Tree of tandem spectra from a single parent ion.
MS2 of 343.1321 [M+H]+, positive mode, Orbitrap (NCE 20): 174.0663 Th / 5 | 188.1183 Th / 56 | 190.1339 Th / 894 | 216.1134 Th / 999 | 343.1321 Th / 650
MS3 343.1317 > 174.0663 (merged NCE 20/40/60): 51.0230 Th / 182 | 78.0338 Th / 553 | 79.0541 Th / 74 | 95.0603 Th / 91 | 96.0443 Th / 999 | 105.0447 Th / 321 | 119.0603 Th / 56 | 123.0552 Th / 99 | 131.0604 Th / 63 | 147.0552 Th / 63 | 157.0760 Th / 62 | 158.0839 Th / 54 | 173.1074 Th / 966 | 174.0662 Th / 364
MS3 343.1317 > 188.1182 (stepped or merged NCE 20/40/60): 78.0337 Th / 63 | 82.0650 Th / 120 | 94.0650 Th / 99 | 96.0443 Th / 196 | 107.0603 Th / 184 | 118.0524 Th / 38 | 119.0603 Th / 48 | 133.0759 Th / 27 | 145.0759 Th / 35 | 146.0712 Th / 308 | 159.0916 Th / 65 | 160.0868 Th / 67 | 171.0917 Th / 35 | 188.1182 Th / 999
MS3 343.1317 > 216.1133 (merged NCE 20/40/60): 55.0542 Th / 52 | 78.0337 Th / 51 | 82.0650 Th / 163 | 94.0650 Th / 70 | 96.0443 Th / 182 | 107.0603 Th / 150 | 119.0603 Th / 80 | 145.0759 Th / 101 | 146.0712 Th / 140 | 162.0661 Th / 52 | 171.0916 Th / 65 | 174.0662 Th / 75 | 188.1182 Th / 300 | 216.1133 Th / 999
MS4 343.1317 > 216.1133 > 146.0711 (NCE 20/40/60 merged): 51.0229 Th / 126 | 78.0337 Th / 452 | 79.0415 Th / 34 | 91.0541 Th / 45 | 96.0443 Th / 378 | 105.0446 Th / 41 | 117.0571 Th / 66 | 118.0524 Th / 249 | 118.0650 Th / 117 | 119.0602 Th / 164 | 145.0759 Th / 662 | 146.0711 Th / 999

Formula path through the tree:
C18H20ClN4O+ -(C7H6ClNO)-> C11H14N3+
C18H20ClN4O+ -(C6H6ClN)-> C12H14N3O+
Q: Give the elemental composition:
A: C18H19ClN4O
Q: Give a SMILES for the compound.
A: O=C(Nc1ccccc1Cl)N1CCC2CN(c3ccccn3)CC21
